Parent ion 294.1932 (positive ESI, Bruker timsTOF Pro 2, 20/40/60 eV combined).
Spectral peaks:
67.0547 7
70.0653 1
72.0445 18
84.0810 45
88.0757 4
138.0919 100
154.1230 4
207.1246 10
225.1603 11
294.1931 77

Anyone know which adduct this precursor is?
[M+H]+
Proposed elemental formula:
C14H23N5O2
Best-matching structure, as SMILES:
O=C(CCn1cncn1)NC1CCCC1N1CCC(O)C1
Title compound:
N-[(1R,2S)-2-(3-hydroxypyrrolidin-1-yl)cyclopentyl]-3-(1H-1,2,4-triazol-1-yl)propanamide
